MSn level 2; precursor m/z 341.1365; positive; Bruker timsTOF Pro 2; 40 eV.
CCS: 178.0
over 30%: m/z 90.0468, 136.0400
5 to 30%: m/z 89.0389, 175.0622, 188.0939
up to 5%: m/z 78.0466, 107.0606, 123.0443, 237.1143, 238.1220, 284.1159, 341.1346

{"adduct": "[M+H]+", "fragments": "175.0622 C8H7N4O+; 136.0400 C7H6NO2+; 90.0468 C7H6+", "formula": "C16H16N6O3", "groups": "amide; nitro; benzene ring; pyrimidine", "smiles": "c1(C)cc(C)nc2nc(C(=O)N(C)Cc3cccc([N+](=O)[O-])c3)nn12", "name": "N,5,7-trimethyl-N-[(3-nitrophenyl)methyl]-[1,2,4]triazolo[1,5-a]pyrimidine-2-carboxamide"}
